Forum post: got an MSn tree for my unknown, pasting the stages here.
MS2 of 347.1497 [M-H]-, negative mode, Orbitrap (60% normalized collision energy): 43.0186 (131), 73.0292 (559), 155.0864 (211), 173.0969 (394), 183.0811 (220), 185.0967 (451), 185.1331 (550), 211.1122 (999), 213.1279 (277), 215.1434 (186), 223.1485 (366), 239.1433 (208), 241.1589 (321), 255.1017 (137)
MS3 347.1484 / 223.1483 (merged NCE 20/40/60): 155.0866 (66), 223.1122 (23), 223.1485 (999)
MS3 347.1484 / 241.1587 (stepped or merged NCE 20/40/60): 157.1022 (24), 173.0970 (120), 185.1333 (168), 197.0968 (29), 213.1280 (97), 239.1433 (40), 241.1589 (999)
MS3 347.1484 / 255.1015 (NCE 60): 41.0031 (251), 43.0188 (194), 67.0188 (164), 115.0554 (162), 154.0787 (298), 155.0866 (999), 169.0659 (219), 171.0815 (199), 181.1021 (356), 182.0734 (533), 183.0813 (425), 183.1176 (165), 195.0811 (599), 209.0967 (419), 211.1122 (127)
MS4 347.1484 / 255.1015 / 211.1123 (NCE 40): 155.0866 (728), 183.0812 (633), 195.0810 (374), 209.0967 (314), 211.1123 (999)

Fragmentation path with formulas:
C19H23O6-, minus C2H4O6 gives C17H19-
C19H23O6-, minus C2H2O5 gives C17H21O-
C19H23O6-, minus C3H8O3 gives C16H15O3-, minus CO2 gives C15H15O-
Molecular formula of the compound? C19H24O6. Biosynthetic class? Terpenoids > Diterpenoids. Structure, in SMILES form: C1CC2CC3(CC2=C)C(C(=O)O)C2C4(C)C(=O)OC2(C(O)CC4O)C13. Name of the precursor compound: Gibberellin A54. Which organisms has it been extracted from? Gibberella fujikuroi, Fusarium fujikuroi.
